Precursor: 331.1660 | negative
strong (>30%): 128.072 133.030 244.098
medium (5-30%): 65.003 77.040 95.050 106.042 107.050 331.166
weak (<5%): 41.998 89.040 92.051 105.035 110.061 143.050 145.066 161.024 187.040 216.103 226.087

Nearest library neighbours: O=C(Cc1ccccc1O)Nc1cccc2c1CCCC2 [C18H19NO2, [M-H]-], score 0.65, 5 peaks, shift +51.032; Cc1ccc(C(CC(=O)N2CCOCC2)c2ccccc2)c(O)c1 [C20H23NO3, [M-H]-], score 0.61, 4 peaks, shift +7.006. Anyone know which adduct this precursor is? [M-H]-. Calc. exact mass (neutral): 332.1736. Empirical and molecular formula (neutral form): C18H24N2O4. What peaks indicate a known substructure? 41.998 = cyanate. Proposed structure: O=C(Cc1cccc(O)c1)N1CCC(C(=O)N2CCOCC2)CC1. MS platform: Orbitrap ID-X, MSn scans merged into one pseudo-MS2. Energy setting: merged NCE 20/40/45/60.
